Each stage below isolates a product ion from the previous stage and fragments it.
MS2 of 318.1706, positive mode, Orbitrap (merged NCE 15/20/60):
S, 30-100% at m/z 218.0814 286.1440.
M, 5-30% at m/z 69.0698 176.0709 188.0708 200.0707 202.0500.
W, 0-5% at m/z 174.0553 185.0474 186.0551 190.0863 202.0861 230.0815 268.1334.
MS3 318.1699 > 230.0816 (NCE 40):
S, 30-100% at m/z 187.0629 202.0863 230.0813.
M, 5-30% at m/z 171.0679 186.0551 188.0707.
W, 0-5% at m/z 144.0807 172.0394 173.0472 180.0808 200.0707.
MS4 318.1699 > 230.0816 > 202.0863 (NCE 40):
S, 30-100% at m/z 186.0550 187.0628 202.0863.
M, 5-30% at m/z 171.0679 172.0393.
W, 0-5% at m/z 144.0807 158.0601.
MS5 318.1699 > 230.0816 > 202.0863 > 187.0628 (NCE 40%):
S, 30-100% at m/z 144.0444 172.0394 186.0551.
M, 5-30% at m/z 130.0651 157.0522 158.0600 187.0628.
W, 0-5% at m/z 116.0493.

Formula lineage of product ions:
C18H24NO4+ -(C5H12O)-> C13H12NO3+ -(CO)-> C12H12NO2+ -(CH3)-> C11H9NO2+
- What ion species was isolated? [M+H]+
- Write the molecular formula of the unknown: C18H23NO4
- What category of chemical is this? Organoheterocyclic compounds / Furopyridines
- What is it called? Haplophyllidine
- Give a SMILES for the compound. COc1c2c(nc3occc13)C(CC=C(C)C)(OC)C(O)CC2
